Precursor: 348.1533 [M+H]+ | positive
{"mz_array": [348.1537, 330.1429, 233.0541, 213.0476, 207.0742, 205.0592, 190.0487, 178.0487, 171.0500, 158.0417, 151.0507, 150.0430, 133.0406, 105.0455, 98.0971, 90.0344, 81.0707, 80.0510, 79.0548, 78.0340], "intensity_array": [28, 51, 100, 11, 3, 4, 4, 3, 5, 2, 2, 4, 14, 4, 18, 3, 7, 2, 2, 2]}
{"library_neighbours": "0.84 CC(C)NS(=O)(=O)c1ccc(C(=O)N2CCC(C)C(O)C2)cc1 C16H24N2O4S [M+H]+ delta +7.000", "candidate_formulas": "C15H20F3N3O3 (+1.0 ppm), C12H25Cl2F2N5 (+1.5 ppm), C9H21F3N7O2P (+4.0 ppm); 62 CHNOPSFCl formulas within 10 ppm", "formula": "C15H20F3N3O3", "precursor_ion": "C15H21F3N3O3+", "neutral_losses": "H2O (water) to 330.1429", "smiles": "C(NC(=O)NCC1CCC(O)C1)c1ccnc(OCC(F)(F)F)c1", "name": "3-[(3-hydroxycyclopentyl)methyl]-1-{[2-(2,2,2-trifluoroethoxy)pyridin-4-yl]methyl}urea", "instrument": "Bruker timsTOF Pro 2", "collision_energy": "20/40/60 eV combined", "ccs": "177.4"}
